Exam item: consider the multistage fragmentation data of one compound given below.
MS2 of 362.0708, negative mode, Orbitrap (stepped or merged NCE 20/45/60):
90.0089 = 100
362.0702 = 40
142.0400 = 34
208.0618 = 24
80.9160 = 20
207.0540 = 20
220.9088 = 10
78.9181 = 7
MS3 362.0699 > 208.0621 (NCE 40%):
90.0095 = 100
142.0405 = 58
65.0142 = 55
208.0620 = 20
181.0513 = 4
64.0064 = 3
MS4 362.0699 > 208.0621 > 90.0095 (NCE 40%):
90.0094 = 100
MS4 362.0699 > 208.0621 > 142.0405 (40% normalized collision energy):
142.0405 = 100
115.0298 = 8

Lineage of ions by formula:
C18H12N5O2S- -(C7H6O2S)-> C11H6N5-
PRECURSOR_TYPE: [M-H]-
Formula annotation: C18H13N5O2S
SMILES: Cc1ccccc1S(=O)(=O)Nc1nc2nc3ccccc3n2cc1C#N
